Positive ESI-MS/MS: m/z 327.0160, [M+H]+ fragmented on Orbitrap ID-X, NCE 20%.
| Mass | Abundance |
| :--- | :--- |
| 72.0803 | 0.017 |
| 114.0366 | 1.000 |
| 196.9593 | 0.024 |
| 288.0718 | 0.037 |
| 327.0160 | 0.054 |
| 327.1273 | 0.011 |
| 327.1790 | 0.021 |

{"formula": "C13H15BrN2OS", "fragments": "114.0366 C5H8NS+", "smiles": "Cc1ccc(C(=O)NC(=S)N2CCCC2)cc1Br"}
